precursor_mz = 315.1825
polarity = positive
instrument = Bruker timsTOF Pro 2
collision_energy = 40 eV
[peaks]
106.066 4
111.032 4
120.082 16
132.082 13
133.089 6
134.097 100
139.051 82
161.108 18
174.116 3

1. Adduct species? [M+H]+
2. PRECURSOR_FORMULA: C17H23N4O2+
3. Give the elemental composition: C17H22N4O2
4. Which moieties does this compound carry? carboxylic acid, tertiary amine, aniline nitrogen, benzene ring, piperazine, pyrazole
5. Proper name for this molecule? 1-methyl-5-[(3-methyl-4-phenylpiperazin-1-yl)methyl]-1H-pyrazole-3-carboxylic acid
6. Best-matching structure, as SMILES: n1c(C(=O)O)cc(CN2CCN(c3ccccc3)C(C)C2)n1C
